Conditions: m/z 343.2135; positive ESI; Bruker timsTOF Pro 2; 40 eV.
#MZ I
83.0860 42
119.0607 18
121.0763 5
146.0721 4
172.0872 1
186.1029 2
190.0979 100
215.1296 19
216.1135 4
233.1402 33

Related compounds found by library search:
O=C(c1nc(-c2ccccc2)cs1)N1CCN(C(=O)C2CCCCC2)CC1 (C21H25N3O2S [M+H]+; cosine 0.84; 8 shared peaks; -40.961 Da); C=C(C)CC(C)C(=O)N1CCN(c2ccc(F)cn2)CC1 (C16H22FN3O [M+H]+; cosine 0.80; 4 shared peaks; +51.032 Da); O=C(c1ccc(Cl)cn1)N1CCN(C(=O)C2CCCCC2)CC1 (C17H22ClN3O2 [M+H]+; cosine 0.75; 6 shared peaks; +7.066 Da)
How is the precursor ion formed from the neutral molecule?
[M+H]+
Q: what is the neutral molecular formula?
C19H26N4O2
Peak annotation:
233.1402 C12H17N4O+, 216.1135 C12H14N3O+, 215.1296 C12H15N4+, 190.0979 C10H12N3O+, 146.0721 C8H8N3+, 121.0763 C7H9N2+, 119.0607 C7H7N2+, 83.0860 C6H11+
What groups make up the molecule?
amide, piperazine, pyrimidine
Proposed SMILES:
C1CC1c1nccc(C(=O)N2CCN(C(=O)C3CCCCC3)CC2)n1
